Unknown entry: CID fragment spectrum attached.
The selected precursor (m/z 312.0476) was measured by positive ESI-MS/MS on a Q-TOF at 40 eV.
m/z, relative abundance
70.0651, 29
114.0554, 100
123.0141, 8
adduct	[M+H]+
formula	C12H13N3O3S2
smiles	Cc1ccsc1-c1nnc(SCCN2CCOC2=O)o1
